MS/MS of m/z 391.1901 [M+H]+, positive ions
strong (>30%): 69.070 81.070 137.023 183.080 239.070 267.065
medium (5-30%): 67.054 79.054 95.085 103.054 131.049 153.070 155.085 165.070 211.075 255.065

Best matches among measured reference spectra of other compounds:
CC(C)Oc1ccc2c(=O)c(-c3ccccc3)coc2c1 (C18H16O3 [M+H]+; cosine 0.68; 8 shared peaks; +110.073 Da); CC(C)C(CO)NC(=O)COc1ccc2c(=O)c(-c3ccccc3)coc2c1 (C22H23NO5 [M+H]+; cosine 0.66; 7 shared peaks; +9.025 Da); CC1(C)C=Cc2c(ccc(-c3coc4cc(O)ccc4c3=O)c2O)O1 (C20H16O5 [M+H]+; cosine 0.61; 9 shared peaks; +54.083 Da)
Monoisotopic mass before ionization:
390.1831
Formula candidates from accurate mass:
C23H28F2OS (-0.2 ppm), C25H26O4 (-0.7 ppm), C26H27FS (+2.8 ppm), C10H28ClFN10OS (-3.2 ppm), C18H31FN2O2S2 (+4.4 ppm); 50 CHNOPSFCl formulas within 5 ppm
Anyone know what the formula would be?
C25H26O4
What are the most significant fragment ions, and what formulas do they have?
267.065 C16H11O4+; 239.070 C15H11O3+; 69.070 C5H9+
Assign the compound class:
Isoflav-2-enes
Biosynthetic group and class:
Shikimates and Phenylpropanoids > Isoflavonoids
Proposed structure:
CC(C)=CCCC(C)=CCc1cc(-c2coc3cc(O)ccc3c2=O)ccc1O
Chemical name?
Corylifol A
Instrument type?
Orbitrap ID-X
Collision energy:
NCE 60
